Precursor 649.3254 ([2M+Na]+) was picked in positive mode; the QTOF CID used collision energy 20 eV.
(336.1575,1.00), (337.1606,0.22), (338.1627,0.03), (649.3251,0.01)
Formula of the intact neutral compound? C19H23NO3. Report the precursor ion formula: C38H46N2NaO6+. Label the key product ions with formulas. 336.1575 C19H23NNaO3+.
